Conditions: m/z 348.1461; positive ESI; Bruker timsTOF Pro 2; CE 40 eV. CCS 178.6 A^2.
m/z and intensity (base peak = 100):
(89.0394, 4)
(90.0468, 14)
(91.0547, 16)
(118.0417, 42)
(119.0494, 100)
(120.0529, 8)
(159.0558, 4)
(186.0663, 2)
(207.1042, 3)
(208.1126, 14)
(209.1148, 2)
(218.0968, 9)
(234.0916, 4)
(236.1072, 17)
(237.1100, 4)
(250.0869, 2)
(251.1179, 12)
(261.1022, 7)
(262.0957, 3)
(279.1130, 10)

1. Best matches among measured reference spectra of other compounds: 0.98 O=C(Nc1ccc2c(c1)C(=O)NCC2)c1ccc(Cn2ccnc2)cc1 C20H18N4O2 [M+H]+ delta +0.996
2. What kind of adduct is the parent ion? [M+H]+
3. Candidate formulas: C11H19ClFN9O (+0.9 ppm), C19H17N5O2 (+1.7 ppm), C24H17N3 (-9.9 ppm); 63 CHNOPSFCl formulas within 10 ppm
4. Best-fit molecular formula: C19H17N5O2
5. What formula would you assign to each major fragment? 279.1130 C17H15N2O2+, 251.1179 C16H15N2O+, 236.1072 C16H14NO+, 218.0968 C16H12N+, 208.1126 C15H14N+, 119.0494 C8H7O+, 91.0547 C7H7+, 90.0468 C7H6+
6. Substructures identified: amide, lactam, benzene ring
7. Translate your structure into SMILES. O=C(Nc1ccc2c(c1)C(=O)NCC2)c1ccc(Cn2cncn2)cc1
